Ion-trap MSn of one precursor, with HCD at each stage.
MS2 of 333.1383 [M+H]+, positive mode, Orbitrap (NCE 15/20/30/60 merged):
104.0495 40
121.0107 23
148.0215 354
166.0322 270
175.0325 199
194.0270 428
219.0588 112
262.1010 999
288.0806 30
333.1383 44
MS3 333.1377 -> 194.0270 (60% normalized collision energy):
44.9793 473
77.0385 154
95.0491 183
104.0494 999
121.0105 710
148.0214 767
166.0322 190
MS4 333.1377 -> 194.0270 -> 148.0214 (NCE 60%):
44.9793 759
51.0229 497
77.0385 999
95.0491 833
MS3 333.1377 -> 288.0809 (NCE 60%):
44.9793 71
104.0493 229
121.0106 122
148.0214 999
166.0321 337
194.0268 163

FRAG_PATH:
C16H21N4O2S+ -(C2H7N)-> C14H14N3O2S+
Formula	C16H20N4O2S
Smiles	CCNC(=O)N1CCN(C(=O)c2nsc3ccc(C)cc23)CC1
